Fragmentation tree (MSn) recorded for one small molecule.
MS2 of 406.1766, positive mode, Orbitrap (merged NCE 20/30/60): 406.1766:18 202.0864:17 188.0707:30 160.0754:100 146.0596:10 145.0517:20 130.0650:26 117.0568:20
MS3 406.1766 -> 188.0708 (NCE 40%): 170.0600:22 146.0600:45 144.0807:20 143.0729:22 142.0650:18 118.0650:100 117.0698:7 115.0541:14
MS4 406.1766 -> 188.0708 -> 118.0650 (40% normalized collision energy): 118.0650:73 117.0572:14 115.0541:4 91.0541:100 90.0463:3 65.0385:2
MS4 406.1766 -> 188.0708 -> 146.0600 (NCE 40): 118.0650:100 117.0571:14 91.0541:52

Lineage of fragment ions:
C23H24N3O4+ -(C12H14N2O2)-> C11H10NO2+ -(C3H2O2)-> C8H8N+
C23H24N3O4+ -(C12H14N2O2)-> C11H10NO2+ -(C2H2O)-> C9H8NO+
ADDUCT: [M+H]+
FORMULA: C23H23N3O4
SMILES: COc1ccc2c(ccn2CCC(=O)NC(Cc2c[nH]c3ccccc23)C(=O)O)c1
